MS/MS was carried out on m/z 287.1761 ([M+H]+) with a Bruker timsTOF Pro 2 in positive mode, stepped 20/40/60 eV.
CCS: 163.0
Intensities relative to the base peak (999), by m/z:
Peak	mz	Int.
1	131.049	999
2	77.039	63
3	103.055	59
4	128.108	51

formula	C17H22N2O2
groups	secondary amine; tertiary amine; benzene ring; morpholine; furan
name	[(1-benzofuran-2-yl)methyl][(4-cyclopropylmorpholin-2-yl)methyl]amine
smiles	c1ccc2cc(CNCC3CN(C4CC4)CCO3)oc2c1
